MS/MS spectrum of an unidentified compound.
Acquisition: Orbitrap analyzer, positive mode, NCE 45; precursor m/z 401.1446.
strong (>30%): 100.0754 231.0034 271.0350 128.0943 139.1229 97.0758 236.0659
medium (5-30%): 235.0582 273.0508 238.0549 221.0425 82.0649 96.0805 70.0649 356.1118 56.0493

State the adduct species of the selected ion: [M+H]+. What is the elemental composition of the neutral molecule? C22H25ClN2OS. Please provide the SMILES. c1cccc2c1Sc1ccc(Cl)cc1C2=CCCN1CCN(CCO)CC1. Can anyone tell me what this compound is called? Zuclopenthixol.
